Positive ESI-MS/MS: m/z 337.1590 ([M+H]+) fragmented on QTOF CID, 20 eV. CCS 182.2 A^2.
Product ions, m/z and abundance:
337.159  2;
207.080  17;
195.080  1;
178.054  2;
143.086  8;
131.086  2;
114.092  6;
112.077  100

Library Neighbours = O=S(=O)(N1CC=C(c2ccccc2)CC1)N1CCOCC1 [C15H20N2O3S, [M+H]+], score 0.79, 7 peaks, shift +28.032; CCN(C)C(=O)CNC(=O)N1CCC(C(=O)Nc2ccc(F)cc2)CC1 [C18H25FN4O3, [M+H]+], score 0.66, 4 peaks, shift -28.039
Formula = C17H24N2O3S
Fragments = 143.086 C11H11+; 114.092 C6H12NO+; 112.077 C6H10NO+
Smiles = CC1CN(S(=O)(=O)N2CC=C(c3ccccc3)CC2)CC(C)O1
